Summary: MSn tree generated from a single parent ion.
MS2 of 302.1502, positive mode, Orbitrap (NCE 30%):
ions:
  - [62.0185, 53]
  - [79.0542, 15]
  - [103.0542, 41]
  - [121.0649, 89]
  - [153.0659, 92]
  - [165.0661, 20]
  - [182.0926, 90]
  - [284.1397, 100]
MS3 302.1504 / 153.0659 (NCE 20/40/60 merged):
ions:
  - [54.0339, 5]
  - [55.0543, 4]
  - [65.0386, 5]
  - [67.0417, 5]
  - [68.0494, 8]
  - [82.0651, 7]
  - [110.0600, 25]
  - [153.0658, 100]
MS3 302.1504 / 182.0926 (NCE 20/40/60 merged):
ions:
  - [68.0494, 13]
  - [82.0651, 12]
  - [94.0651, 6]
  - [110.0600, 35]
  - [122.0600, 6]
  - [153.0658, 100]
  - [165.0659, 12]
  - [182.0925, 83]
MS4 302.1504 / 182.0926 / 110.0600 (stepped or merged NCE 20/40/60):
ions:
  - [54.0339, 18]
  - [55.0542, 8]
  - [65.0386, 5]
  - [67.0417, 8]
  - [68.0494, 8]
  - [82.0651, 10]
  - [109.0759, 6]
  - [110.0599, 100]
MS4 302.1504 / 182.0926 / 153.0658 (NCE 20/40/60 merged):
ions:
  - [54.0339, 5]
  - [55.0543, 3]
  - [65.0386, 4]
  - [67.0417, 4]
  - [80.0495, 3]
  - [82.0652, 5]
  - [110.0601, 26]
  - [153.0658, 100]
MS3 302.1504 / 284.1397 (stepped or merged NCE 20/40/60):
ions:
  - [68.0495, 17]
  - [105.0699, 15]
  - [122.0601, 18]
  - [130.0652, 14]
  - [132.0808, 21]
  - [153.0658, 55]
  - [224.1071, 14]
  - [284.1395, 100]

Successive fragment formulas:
C16H20N3O3+, minus C9H11NO gives C7H9N2O2+
C16H20N3O3+, minus C8H8O gives C8H12N3O2+, minus C2H4N2O gives C6H8NO+
C16H20N3O3+, minus C8H8O gives C8H12N3O2+, minus CH3N gives C7H9N2O2+
C16H20N3O3+, minus H2O gives C16H18N3O2+
ADDUCT	[M+H]+
FORMULA	C16H19N3O3
SMILES	O=c1cc(C2CCN(CC(O)c3ccccc3)C2)[nH]c(=O)[nH]1
